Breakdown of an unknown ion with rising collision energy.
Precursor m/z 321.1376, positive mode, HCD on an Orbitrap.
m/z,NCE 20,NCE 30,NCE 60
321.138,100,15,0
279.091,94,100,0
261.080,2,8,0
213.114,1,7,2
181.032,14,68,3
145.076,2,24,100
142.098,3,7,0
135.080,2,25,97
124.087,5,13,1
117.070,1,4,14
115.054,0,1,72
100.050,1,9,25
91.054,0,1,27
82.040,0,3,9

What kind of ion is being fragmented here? [M+H]+
Predicted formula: C15H20N4O2S
Annotation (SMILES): CC(C)n1ncnc1CNS(=O)(=O)c1ccc2c(c1)CCC2
